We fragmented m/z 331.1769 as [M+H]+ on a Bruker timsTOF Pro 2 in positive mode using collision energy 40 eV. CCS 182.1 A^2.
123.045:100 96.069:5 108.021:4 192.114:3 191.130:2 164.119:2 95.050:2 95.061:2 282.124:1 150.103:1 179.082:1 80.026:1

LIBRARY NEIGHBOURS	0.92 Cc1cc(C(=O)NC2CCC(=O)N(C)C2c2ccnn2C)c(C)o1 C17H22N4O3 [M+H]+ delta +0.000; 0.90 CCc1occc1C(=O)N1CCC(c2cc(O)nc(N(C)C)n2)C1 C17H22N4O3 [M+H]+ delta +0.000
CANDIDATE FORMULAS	C17H22N4O3 (+1.3 ppm), C12H28FN2O5P (-7.2 ppm), C14H26N4O3S (-8.9 ppm); 39 CHNOPSFCl formulas within 10 ppm
FORMULA	C17H22N4O3
FRAGMENTS	123.045 C7H7O2+, 96.069 C5H8N2+
SMILES	CCc1occc1C(=O)NC1CCC(=O)N(C)C1c1ccnn1C
